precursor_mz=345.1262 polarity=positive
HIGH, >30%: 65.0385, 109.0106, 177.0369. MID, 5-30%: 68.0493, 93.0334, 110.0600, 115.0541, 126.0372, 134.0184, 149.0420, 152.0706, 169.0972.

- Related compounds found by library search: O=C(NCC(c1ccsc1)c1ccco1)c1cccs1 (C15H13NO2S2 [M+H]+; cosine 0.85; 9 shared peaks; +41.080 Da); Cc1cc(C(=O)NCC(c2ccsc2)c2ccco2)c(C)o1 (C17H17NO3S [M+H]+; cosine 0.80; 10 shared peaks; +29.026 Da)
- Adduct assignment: [M+H]+
- What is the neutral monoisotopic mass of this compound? 344.1195
- From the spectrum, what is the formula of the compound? C18H20N2O3S
- Annotated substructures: amide, furan, thiophene
- Proposed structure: Cc1noc(C)c1CCC(=O)NCC(c1ccsc1)c1ccco1
- MS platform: Orbitrap ID-X, MSn scans merged into one pseudo-MS2
- Energy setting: stepped or merged NCE 20/30/40/60
